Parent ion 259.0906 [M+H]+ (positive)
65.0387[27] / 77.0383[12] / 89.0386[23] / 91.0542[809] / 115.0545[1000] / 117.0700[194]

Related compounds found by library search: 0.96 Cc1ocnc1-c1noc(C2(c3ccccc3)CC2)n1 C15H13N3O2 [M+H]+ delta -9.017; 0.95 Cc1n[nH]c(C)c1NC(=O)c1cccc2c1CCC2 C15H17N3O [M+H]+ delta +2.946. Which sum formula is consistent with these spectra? C14H14N2OS. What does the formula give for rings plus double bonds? 9. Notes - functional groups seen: amide, benzene ring, thiazole. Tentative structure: Cc1csc(NC(=O)C2(c3ccccc3)CC2)n1. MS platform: Bruker timsTOF Pro 2. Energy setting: 60 eV. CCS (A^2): 157.6.
